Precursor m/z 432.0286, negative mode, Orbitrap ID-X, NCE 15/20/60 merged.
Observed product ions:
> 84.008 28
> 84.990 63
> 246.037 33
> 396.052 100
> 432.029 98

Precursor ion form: [M+Cl]-. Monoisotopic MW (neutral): 397.0596. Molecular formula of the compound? C18H14F3NO4S. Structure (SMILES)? O=C(NCC(O)c1ccc(-c2cccs2)o1)c1ccc(OC(F)(F)F)cc1.
